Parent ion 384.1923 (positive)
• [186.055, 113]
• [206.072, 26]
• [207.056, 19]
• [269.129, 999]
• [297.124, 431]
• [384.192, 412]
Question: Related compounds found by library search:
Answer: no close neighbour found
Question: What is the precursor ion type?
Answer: [M+H]+
Question: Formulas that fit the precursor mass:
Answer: C21H25N3O4 (+1.3 ppm), C18H29ClF3NO2 (+3.0 ppm), C20H30ClNO4 (-3.4 ppm), C16H25F4N3O3 (+4.7 ppm); 33 CHNOPSFCl formulas within 5 ppm
Question: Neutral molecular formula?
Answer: C21H25N3O4
Question: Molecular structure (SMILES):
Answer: n1c(-c2ccccc2)oc(C(=O)N2CCCCC2C(=O)N2CCOCC2)c1C
Question: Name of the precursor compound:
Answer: 4-[1-(4-methyl-2-phenyl-1,3-oxazole-5-carbonyl)piperidine-2-carbonyl]morpholine
Question: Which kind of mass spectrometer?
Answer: Orbitrap ID-X
Question: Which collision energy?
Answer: NCE 20%
